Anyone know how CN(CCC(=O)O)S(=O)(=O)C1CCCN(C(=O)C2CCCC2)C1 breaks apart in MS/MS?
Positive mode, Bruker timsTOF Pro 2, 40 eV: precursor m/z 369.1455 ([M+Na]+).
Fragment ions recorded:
Ion m/z:
84.0819, 186.0897, 203.1267, 259.0367, 290.0275
Relative intensity:
100, 10, 47, 10, 10
ann:
C5H10N+, C10H13NNaO+, -, -, -
